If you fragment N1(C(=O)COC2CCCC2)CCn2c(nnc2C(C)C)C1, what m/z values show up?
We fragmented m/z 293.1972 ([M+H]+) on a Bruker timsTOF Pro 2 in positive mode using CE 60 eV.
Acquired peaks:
strong (>30%): 124.087 [C6H10N3+] 70.065 [C4H8N+]
medium (5-30%): 167.129 [C8H15N4+] 165.114 [C8H13N4+] 151.099 [C7H11N4+] 138.103 [C7H12N3+] 122.072 [C6H8N3+] 112.087 [C5H10N3+] 97.063 [C6H9O+] 96.056 [C4H6N3+] 80.049 [C5H6N+] 69.070 [C5H9+]
weak (<5%): 123.080 111.079 [C7H11O+] 110.071 [C5H8N3+] 81.057 [C5H7N+]
CCS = 172.2
